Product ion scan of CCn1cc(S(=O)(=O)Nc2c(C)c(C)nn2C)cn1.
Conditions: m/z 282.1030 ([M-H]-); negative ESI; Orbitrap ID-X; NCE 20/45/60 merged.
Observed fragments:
Faint [up to 5%]: 65.0140 [C3HN2-],79.0297 [C4H3N2-],120.0562,159.0228 [C5H7N2O2S-]. Moderate [5 to 30%]: 63.9619 [O2S-],67.0297 [C3H3N2-],95.0610 [C5H7N2-]. Intense [over 30%]: 282.1023 [C11H16N5O2S-].
